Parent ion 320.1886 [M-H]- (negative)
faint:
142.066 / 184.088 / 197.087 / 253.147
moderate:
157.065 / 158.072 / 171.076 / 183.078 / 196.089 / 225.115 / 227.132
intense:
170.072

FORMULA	C19H23N5
PRECURSOR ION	C19H22N5-
FRAGMENTS	253.147 C15H17N4-, 227.132 C13H15N4-, 225.115 C13H13N4-, 196.089 C12H10N3-, 184.088 C11H10N3-, 170.072 C10H8N3-, 158.072 C9H8N3-, 157.065 C9H7N3-
RDBE	11
SMILES	n1c(C2CCCN(C3CCC(C#N)C3)C2)n[nH]c1-c1ccccc1
INSTRUMENT	Bruker timsTOF Pro 2
COLLISION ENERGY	60 eV
CCS	185.1
